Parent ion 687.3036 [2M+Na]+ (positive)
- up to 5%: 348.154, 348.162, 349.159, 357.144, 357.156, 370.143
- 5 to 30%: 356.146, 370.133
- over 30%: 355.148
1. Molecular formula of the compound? C18H24N2O2S
2. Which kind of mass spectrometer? Bruker timsTOF Pro 2
3. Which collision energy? 20 eV
4. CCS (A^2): 255.6
